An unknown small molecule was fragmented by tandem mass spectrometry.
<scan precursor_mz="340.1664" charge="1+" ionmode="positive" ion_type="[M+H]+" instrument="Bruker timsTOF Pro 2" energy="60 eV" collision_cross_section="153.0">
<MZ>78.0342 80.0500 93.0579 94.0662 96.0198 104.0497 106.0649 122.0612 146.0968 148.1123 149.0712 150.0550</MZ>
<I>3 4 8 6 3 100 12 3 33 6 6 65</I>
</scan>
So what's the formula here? C19H21N3O3
Annotated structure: O=C(NC(Cc1ccncc1)C(=O)O)c1cccc(N2CCCC2)c1
